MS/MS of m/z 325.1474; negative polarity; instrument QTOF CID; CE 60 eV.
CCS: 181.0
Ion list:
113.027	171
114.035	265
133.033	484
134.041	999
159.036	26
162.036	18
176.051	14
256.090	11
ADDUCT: [M-H]-
FORMULA: C18H19FN4O
NAME: 2-[2-(1,3-dimethyl-1H-pyrazol-4-yl)pyrrolidine-1-carbonyl]-5-fluoro-1H-indole
SMILES: Cc1nn(C)cc1C1CCCN1C(=O)c1cc2cc(F)ccc2[nH]1
